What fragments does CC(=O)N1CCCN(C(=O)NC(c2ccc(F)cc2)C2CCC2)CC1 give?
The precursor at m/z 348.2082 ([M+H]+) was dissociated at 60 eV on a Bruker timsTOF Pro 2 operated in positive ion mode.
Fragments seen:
- > 30 %: 109.0456
- 5–30 %: 127.0866, 83.0298, 101.1094, 100.0742
- ≤ 5 %: 82.0635, 84.0458, 147.0628, 69.0548, 105.0694
CCS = 176.9
